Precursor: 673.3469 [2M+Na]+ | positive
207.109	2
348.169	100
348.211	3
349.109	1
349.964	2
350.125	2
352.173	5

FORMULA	C19H23N3O2
FRAGMENTS	348.169 C19H23N3NaO2+
INSTRUMENT	Bruker timsTOF Pro 2
COLLISION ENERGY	20/40/60 eV combined
CCS	246.7
